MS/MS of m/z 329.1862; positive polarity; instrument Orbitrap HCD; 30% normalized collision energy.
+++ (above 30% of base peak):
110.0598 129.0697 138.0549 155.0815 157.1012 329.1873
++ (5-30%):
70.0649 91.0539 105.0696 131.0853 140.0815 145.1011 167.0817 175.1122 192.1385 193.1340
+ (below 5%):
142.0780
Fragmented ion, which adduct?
[M+H]+
Formula:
C19H24N2O3
Functional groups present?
amide, benzene ring
Predicted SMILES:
Cc1noc(C)c1CC(=O)NCC1(c2ccccc2)CCOCC1
